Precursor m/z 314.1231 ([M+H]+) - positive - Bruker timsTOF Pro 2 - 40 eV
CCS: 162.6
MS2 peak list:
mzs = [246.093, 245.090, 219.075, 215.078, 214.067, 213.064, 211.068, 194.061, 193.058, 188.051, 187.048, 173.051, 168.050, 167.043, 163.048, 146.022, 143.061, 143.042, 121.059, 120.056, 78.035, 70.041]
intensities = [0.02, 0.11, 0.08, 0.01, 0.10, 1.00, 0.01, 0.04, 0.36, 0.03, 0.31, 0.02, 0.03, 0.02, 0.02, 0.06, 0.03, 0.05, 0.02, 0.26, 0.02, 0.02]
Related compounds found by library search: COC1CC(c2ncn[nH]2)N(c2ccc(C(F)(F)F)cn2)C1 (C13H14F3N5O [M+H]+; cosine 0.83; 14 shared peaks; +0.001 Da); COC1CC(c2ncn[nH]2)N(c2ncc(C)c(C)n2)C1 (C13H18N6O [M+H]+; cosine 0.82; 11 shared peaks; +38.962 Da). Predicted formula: C13H14F3N5O. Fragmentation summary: 245.090 C11H12F3N2O+, 219.075 C9H10F3N2O+, 213.064 C10H8F3N2+, 193.058 C10H7F2N2+, 187.048 C8H6F3N2+, 146.022 C6H3F3N+, 143.042 C6H5F2N2+, 120.056 C6H6N3+. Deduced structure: COC1CC(c2ncn[nH]2)N(c2cccc(C(F)(F)F)n2)C1. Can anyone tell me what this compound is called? 2-[(2S,4R)-4-methoxy-2-(1H-1,2,4-triazol-5-yl)pyrrolidin-1-yl]-6-(trifluoromethyl)pyridine.
